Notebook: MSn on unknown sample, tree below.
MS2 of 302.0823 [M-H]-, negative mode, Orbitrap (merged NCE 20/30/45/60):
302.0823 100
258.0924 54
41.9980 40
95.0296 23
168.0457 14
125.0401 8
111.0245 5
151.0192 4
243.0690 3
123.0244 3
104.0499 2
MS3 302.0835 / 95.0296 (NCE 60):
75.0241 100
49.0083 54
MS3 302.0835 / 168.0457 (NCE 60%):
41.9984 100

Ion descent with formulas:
C16H13FNO4-, minus C10H9NO4 gives C6H4F-
{"formula": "C16H14FNO4", "smiles": "COc1ccc(F)cc1C(=O)NCc1ccc(C(=O)O)cc1"}
